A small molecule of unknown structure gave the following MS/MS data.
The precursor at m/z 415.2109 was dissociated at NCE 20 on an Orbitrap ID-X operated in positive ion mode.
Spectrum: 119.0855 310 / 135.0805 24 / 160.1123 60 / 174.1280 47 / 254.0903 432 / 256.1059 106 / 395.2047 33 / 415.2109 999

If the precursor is [M+H]+, then M = 415.2109 - 1.0073 = 414.2036 Da.
A 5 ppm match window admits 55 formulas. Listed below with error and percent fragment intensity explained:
C18H31FN6S2 +0.1 ppm, 98%
C18H23FN10O -1.0 ppm, 100%
C23H25F3N4 +1.2 ppm, 98%
C20H26F4N4O -1.6 ppm, 100%
C17H27FN6O5 +2.2 ppm, 100%
Parsimony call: C23H25F3N4 (+1.2 ppm, RDBE 12) beats C18H23FN10O, which covers the fragments equally but needs more heteroatom kinds.
Reading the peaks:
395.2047 C23H25F2N4+, loss of hydrogen fluoride (FH)
256.1059 C12H13F3N3+, loss of C11H13N
254.0903 C12H11F3N3+, loss of C11H15N
174.1280 C12H16N+, loss of C11H10F3N3
160.1123 C11H14N+, loss of C12H12F3N3
119.0855 C9H11+, loss of C14H15F3N4
With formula C23H25F3N4, the structure that explains the spectrum is FC(F)(F)c1c(CN2CCC(c3ccccc3)CC2)ccn2c(CC3CC3)nnc12.
